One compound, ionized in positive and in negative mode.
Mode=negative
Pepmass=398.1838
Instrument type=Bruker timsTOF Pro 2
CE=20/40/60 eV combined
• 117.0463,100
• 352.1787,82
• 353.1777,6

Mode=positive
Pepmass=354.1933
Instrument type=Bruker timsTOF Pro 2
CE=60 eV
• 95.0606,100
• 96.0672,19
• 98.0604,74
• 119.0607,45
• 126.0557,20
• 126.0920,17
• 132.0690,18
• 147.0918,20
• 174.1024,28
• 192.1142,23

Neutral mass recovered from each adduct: 353.1856 from 398.1838 as [M+HCOO]-; 353.1860 from 354.1933 as [M+H]+.
1. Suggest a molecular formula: C19H23N5O2
2. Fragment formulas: from the [M+H]+ precursor, 192.1142 C10H14N3O+; 174.1024 C10H12N3+; 119.0607 C7H7N2+; 98.0604 C5H8NO+; 95.0606 C5H7N2+
3. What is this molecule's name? (2R,3R)-N-[2-(1H-1,3-benzodiazol-1-yl)ethyl]-2-(1-methyl-1H-pyrazol-5-yl)oxane-3-carboxamide
4. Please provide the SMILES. Cn1nccc1C1OCCCC1C(=O)NCCn1cnc2ccccc21
